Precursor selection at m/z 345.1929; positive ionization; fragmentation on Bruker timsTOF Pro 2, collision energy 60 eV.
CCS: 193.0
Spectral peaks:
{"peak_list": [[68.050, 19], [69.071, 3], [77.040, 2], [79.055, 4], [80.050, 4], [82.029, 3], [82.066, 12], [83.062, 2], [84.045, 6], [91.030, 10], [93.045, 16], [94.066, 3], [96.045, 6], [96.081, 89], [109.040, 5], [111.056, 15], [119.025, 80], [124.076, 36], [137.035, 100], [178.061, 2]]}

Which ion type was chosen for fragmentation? [M+H]+
Anyone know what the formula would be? C18H24N4O3
Report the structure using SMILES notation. O=C(Nc1ccc(OC2CCCC2)nc1)NC1CC(=O)N(C2CC2)C1
